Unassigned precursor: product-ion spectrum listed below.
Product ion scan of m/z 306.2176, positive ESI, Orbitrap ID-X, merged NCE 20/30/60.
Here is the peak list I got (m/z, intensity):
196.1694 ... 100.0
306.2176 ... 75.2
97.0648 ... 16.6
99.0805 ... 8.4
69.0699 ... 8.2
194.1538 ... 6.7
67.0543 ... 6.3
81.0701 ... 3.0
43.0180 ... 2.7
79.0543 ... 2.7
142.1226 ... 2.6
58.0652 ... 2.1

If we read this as [M+H]+, the neutral should be 306.2176 - 1.0073 = 305.2103 Da.
4 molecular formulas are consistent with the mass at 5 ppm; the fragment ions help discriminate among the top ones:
C17H27N3O2 0.0 ppm, 100%
C10H27N9S -2.3 ppm, 14%
C12H28ClN7 +2.8 ppm, 12%
C14H28FN3O3 -3.8 ppm, 94%
We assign C17H27N3O2, which fits the MS/MS peaks best (0.0 ppm; RDBE = 6).
Candidate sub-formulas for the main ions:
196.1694 C12H22NO+, loss of C5H6N2O
194.1538 C12H20NO+, loss of C5H8N2O
99.0805 C6H11O+, loss of C11H17N3O
97.0648 C6H9O+, loss of C11H19N3O
81.0701 C6H9+, loss of C11H19N3O2
69.0699 C5H9+, loss of C12H19N3O2
67.0543 C5H7+, loss of C12H21N3O2
Substructures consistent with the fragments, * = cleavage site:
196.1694 *CC1CCCN(CC2CCOCC2)C1
194.1538 *CC1CCCN(CC2CCOCC2)C1
99.0805 *CC1CCOCC1
97.0648 *CC1CCOCC1
Best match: C1CC(COc2ncc(C)cn2)CN(CC2CCOCC2)C1 [C17H27N3O2]
